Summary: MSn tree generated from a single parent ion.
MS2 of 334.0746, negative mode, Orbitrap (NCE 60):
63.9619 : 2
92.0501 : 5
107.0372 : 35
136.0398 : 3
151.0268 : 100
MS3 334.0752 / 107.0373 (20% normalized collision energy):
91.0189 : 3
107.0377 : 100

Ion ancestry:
C16H16NO5S-, minus C10H11O4S gives C6H5NO-
{"adduct": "[M-H]-", "formula": "C16H17NO5S", "smiles": "COc1ccc(C(=O)O)cc1NS(=O)(=O)CCc1ccccc1", "name": "4-methoxy-3-(2-phenylethanesulfonamido)benzoic acid"}
